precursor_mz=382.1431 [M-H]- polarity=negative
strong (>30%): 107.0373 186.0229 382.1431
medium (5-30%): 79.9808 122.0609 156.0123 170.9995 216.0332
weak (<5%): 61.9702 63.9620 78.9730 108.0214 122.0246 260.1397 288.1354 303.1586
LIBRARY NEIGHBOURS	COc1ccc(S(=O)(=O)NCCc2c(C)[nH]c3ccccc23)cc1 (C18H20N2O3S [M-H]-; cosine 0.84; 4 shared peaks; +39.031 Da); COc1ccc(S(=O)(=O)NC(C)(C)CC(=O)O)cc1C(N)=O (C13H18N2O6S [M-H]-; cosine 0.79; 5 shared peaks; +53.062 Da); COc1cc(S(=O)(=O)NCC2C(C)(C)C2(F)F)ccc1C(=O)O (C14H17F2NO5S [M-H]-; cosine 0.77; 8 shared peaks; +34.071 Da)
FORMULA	C17H25N3O5S
FRAGMENTS	186.0229 C7H8NO3S-, 107.0373 C6H5NO-, 79.9808 H2NO2S-
CLASS	Benzene and substituted derivatives / Benzenesulfonamides
GROUPS	amide; methoxy; tertiary amine; sulfonamide; benzene ring; pyrrolidine
SMILES	C=CCN1CCCC1CNC(=O)c1cc(S(N)(=O)=O)cc(OC)c1OC
NAME	Veralipride
INSTRUMENT	Orbitrap ID-X
COLLISION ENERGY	NCE 20/30/60 merged
